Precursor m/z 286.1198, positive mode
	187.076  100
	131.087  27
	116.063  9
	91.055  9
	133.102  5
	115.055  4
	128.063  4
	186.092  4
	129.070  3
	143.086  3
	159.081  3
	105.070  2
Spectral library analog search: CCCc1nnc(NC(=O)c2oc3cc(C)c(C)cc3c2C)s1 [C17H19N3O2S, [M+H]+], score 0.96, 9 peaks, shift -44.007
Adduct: [M+H]+
Calculate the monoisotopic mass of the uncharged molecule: 285.1113
Proposed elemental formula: C15H15N3O3
Fragment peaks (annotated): 187.076 C12H11O2+; 186.092 C12H12NO+; 133.102 C10H13+; 131.087 C10H11+; 129.070 C10H9+; 128.063 C10H8+; 116.063 C9H8+; 115.055 C9H7+
Which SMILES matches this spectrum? Cc1cc2oc(C(=O)Nc3nonc3C)c(C)c2cc1C
Instrument: Bruker timsTOF Pro 2
Collision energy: 40 eV
